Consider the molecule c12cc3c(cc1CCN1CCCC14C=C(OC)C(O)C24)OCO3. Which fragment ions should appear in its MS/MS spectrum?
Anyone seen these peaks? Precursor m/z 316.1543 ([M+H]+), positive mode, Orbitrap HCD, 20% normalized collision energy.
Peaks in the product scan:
316.155	999
284.129	118
